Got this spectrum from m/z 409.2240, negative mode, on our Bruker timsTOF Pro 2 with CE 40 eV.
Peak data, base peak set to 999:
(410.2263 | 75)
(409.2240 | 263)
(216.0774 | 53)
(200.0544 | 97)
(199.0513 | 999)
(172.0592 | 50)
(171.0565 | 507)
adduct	[M-H]-
neutral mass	410.2318
formula	C23H30N4O3
fragments	216.0774 C11H10N3O2-; 199.0513 C11H7N2O2-; 171.0565 C10H7N2O-
smiles	O=C(CCc1nc2ccccc2c(=O)[nH]1)N1CCC(C(=O)N2CCCCCC2)CC1
